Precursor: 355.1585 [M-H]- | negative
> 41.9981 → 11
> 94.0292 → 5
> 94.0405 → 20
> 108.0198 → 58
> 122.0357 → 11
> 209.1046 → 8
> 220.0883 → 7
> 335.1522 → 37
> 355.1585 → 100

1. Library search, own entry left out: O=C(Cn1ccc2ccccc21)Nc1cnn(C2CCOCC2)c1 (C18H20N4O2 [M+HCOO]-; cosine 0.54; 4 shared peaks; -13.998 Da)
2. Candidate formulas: C16H22F2N4O3 (-0.6 ppm), C21H25ClN2O (+0.7 ppm), C9H22F2N10OS (-2.5 ppm), C19H24N4OS (-3.7 ppm); 32 CHNOPSFCl formulas within 5 ppm
3. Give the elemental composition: C16H22F2N4O3
4. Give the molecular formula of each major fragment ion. 335.1522 C16H20FN4O3-; 108.0198 C4H2N3O-; 94.0405 C4H4N3-
5. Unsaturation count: 7
6. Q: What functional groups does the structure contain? amide, morpholine, pyrazole
7. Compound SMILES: O=C(Nc1ccn(CC(=O)N2CCOCC2)n1)C1CCC(F)(F)CC1
8. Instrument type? Orbitrap ID-X
9. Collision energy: stepped or merged NCE 20/45/60
